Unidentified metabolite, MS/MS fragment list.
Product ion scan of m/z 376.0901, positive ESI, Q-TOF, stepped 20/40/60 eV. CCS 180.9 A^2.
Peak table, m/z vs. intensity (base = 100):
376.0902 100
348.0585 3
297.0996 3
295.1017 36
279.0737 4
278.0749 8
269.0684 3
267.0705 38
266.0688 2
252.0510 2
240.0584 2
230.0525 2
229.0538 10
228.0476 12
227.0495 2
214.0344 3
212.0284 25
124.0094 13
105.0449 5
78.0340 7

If [M+H]+ is correct, the neutral compound is 376.0901 - 1.0073 = 375.0828 Da.
Filtering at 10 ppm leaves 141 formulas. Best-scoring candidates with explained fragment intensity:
C11H20F2N3O5PS -0.3 ppm, 90%
C9H14F4N7O3P -1.0 ppm, 91%
C10H16F3N5O5S +1.1 ppm, 90%
C16H17N5O2S2 +1.2 ppm, 95%
C14H19FN3O4PS +2.8 ppm, 85%
C16H17N5O2S2 (+1.2 ppm, RDBE 11) gives the best fit to the product ions.
Subformula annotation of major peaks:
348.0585 C14H14N5O2S2+, loss of ethylene (C2H4)
295.1017 C16H15N4S+, loss of H3NO2S
278.0749 C16H12N3S+, loss of H6N2O2S
267.0705 C14H11N4S+, loss of C2H7NO2S
229.0538 C11H9N4S+, loss of C5H9NO2S
212.0284 C11H6N3S+, loss of C5H12N2O2S
78.0340 C5H4N+, loss of C11H14N4O2S2
ID: c1cc2c(NCC3(S(N)(=O)=O)CCC3)nc(-c3ccccn3)nc2s1  FORMULA: C16H17N5O2S2
